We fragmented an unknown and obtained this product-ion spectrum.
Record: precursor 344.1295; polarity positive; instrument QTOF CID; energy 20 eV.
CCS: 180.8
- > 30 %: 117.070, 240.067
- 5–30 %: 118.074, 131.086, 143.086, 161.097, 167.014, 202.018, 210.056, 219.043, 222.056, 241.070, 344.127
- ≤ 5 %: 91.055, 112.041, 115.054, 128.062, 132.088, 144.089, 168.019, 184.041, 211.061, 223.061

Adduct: [M+H]+
Neutral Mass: 343.1220
Precursor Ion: C19H19FNO4+
Formula: C19H18FNO4
Rdbe: 11
Smiles: O=C(O)c1ccc(C(=O)NC2CCOC(c3ccccc3)C2)c(F)c1
Name: 3-fluoro-4-[(2-phenyloxan-4-yl)carbamoyl]benzoic acid
